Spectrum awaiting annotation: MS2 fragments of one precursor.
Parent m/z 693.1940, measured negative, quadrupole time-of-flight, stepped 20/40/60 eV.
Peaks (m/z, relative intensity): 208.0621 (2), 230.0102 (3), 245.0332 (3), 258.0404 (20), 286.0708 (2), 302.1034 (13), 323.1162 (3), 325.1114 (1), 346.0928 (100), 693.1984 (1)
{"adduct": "[2M-H]-", "formula": "C17H17NO7", "smiles": "COc1cc(C(=O)NCc2cc(C(=O)O)c(C)o2)cc2c1OCCO2"}
